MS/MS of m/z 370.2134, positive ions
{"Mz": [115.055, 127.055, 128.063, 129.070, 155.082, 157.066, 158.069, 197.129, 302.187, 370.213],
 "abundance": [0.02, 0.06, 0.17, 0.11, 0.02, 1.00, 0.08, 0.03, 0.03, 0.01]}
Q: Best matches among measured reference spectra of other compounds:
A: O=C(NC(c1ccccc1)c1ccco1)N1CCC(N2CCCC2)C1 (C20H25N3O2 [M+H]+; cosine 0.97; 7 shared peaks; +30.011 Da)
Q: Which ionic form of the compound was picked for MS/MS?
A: [M+H]+
Q: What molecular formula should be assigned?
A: C21H27N3O3
Q: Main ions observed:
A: 302.187 C17H24N3O2+, 157.066 C11H9O+, 129.070 C10H9+, 128.063 C10H8+, 127.055 C10H7+
Q: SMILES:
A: CC1CN(C(=O)NC(c2ccccc2)c2ccco2)CC1N1CCOCC1
Q: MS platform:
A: Bruker timsTOF Pro 2
Q: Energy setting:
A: 20/40/60 eV combined
Q: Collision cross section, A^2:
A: 184.6
